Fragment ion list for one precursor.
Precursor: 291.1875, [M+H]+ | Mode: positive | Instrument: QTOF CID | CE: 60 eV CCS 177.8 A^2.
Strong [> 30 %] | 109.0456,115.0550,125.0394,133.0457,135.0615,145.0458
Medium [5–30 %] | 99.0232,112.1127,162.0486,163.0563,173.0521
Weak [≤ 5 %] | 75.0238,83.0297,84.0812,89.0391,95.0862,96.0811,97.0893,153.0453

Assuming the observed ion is [M+H]+, M is 291.1875 - 1.0073 = 290.1802 Da.
Mass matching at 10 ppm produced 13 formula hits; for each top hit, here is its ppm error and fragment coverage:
C17H23FN2O +2.7 ppm, 88%
C7H21F3N8O +4.1 ppm, 27%
C20H22N2 +6.6 ppm, 34%
C20H22N2 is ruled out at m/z 145.0458, a fragment that C17H23FN2O explains as C10H6F+.
On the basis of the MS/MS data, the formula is C17H23FN2O (+2.7 ppm; 7 rings and double bonds).
Annotated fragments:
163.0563 C10H8FO+, loss of C7H16N2
162.0486 C10H7FO+, loss of C7H17N2
145.0458 C10H6F+, loss of C7H18N2O
135.0615 C9H8F+, loss of C8H16N2O
133.0457 C9H6F+, loss of C8H18N2O
112.1127 C7H14N+, loss of C10H10FNO
109.0456 C7H6F+, loss of C10H18N2O; fluorobenzyl
99.0232 C8H3+, loss of C9H21FN2O
Cleaved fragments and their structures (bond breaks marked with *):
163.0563 *C(=O)C1CC1c1cccc(F)c1
162.0486 *C(=O)C1CC1c1cccc(F)c1
135.0615 *C1CC1c1cccc(F)c1
133.0457 *C1CC1c1cccc(F)c1
ID: CC1CCCN(C(=O)C2CC2c2cccc(F)c2)C1CN  FORMULA: C17H23FN2O
